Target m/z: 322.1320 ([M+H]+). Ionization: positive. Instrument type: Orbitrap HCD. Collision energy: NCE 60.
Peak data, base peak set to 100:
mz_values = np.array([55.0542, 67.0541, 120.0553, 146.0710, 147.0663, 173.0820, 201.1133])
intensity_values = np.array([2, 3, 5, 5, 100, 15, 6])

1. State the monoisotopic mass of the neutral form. 321.1259
2. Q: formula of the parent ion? C14H20N5O2S+
3. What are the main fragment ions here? 201.1133 C11H13N4+; 173.0820 C9H9N4+; 147.0663 C7H7N4+; 146.0710 C8H8N3+; 120.0553 C6H6N3+
4. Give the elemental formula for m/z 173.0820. C9H9N4+
5. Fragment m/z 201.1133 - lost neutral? C3H7NO2S
6. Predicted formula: C14H19N5O2S
7. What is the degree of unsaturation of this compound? 8
8. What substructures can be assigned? aniline nitrogen, sulfonamide, piperidine, pyrazole
9. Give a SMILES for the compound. O=S(=O)(NC1CCN(c2nccn3nccc23)CC1)C1CC1
